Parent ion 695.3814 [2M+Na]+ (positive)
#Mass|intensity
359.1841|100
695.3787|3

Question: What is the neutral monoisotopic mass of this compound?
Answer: 336.1950
Question: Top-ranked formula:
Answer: C20H24N4O
Question: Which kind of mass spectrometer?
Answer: Bruker timsTOF Pro 2
Question: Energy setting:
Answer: 20 eV
Question: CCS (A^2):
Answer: 253.9
